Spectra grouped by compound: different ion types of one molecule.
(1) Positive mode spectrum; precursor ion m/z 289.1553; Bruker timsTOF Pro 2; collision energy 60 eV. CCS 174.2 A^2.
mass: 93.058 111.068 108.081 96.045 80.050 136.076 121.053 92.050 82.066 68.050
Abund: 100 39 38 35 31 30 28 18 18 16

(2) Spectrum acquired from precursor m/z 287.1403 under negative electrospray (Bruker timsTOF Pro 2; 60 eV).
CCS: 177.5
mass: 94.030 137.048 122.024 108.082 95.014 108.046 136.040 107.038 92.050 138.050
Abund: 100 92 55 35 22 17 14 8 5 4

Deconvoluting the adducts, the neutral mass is 288.1480 from 289.1553 as [M+H]+, 288.1476 from 287.1403 as [M-H]-.
Formula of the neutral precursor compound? C16H20N2O3
Main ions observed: from the [M+H]+ precursor, 136.076 C8H10NO+; 111.068 C6H9NO+; 108.081 C7H10N+; 96.045 C5H6NO+; 93.058 C6H7N+
Deduced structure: COc1cc(NC(=O)c2cc[nH]c2C(C)C)cc(OC)c1
